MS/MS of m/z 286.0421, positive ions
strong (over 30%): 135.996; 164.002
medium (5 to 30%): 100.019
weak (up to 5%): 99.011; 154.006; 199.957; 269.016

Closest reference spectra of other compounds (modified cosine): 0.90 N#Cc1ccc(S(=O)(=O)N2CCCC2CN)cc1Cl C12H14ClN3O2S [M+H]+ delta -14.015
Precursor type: [M+H]+
Exact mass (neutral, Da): 285.0339
Top-ranked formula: C11H12ClN3O2S
Annotate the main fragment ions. 199.957 C7H3ClNO2S+; 135.996 C7H3ClN+; 100.019 C7H2N+
Structure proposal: c1(Cl)cc(S(=O)(=O)N2CCC(N)C2)ccc1C#N
Name: 4-[(3-aminopyrrolidin-1-yl)sulfonyl]-2-chlorobenzonitrile
MS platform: Bruker timsTOF Pro 2
Collision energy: 40 eV
CCS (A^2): 171.5
